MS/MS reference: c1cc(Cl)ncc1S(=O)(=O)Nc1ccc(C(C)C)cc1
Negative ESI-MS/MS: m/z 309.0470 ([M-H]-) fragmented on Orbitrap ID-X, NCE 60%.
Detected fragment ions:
111.995|35%[C5H3ClN-] 127.990|9% 133.089|19%[C9H11N-] 134.097|67%[C9H12N-] 175.957|100%[C5H3ClNO2S-] 229.052|4% 245.084|11% 293.015|24%[C13H10ClN2O2S-] 294.023|5%[C13H11ClN2O2S-] 309.046|7%[C14H14ClN2O2S-]
